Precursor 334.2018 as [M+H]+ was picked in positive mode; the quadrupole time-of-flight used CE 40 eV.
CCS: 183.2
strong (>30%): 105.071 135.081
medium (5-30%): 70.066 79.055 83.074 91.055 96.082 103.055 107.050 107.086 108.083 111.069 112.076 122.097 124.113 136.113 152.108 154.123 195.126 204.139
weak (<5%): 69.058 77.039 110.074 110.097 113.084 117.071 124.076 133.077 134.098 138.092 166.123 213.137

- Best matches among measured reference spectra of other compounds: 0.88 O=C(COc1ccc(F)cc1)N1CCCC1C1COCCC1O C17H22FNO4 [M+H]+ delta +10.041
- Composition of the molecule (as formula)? C19H27NO4
- What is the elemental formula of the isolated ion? C19H28NO4+
- Output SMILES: CCc1ccc(OCC(=O)N2CCCC2C2COCCC2O)cc1
- What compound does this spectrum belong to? 2-(4-ethylphenoxy)-1-[2-(4-hydroxyoxan-3-yl)pyrrolidin-1-yl]ethan-1-one
